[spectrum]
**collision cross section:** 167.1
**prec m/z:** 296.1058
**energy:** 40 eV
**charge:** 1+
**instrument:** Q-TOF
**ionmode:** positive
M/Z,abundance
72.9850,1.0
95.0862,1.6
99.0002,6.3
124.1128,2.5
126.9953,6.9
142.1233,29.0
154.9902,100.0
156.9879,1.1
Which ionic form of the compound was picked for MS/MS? [M+H]+
Chemical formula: C15H18ClNO3
Does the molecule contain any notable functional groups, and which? amide; phenol; benzene ring; pyrrolidine; aryl chloride
Structural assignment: c1(O)cc(Cl)ccc1C(=O)N1CC(C)(C)C2COCC21
